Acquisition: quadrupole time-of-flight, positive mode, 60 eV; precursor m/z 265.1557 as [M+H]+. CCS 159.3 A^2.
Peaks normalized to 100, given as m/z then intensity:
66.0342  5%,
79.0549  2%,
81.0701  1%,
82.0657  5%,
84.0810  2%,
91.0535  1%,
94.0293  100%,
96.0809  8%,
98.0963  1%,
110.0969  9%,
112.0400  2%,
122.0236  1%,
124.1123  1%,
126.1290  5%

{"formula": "C14H20N2O3", "groups": "amide, alcohol, pyridine, piperidine", "smiles": "CCC1(CO)CCCN(C(=O)c2cccc(=O)[nH]2)C1", "name": "6-[3-ethyl-3-(hydroxymethyl)piperidine-1-carbonyl]-1,2-dihydropyridin-2-one"}
